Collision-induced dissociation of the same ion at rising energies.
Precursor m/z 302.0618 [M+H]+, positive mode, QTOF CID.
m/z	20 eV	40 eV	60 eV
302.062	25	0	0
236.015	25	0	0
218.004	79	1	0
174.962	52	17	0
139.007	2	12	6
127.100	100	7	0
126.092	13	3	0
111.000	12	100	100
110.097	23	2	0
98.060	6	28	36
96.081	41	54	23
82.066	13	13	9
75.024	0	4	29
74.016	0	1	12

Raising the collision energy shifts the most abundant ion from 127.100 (C7H13NO+) to 111.000 (C6H4Cl+).
Label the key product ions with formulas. 236.015 C8H11ClNO3S+; 218.004 C8H9ClNO2S+; 174.962 C6H4ClO2S+; 127.100 C7H13NO+; 126.092 C7H12NO+; 111.000 C6H4Cl+; 110.097 C7H12N+; 98.060 C5H8NO+
State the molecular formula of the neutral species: C13H16ClNO3S
Common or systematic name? 8-(4-chlorobenzenesulfonyl)-5-oxa-8-azaspiro[3.5]nonane
Assigned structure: O=S(=O)(c1ccc(Cl)cc1)N1CCOC2(CCC2)C1
